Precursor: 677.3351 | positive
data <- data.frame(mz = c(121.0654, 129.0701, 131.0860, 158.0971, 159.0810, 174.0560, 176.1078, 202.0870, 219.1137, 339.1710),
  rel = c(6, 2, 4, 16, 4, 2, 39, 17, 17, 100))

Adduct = [2M+H]+
Formula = C20H22N2O3
Precursor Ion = C40H45N4O6+
Fragments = 339.1710 C20H23N2O3+, 219.1137 C12H15N2O2+, 202.0870 C12H12NO2+, 176.1078 C11H14NO+, 159.0810 C11H11O+, 158.0971 C11H12N+, 131.0860 C10H11+, 121.0654 C8H9O+
Smiles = CC(NC(=O)N1CCC2(C1)OCc1ccccc12)c1cccc(O)c1
Name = N-[(1S)-1-(3-hydroxyphenyl)ethyl]-3H-spiro[2-benzofuran-1,3'-pyrrolidine]-1'-carboxamide
Instrument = Bruker timsTOF Pro 2
Collision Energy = stepped 20/40/60 eV
Ccs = 261.5
